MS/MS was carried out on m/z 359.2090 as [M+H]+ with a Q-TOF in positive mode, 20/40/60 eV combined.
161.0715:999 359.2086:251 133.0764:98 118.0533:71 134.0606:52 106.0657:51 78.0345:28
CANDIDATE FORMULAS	C13H32Cl2N6O (+0.7 ppm), C19H26N4O3 (+3.4 ppm), C17H28F2N4S (+4.0 ppm), C14H26F4N4O2 (+7.1 ppm), C19H29ClF2N2 (+8.3 ppm); 43 CHNOPSFCl formulas within 10 ppm
FORMULA	C19H26N4O3
FRAGMENTS	161.0715 C9H9N2O+, 134.0606 C8H8NO+, 133.0764 C8H9N2+, 118.0533 C7H6N2+, 106.0657 C7H8N+
SMILES	NC(=O)C1CCC(C2CCN(C(=O)c3ccc(NC4CC4)nc3)CC2)O1
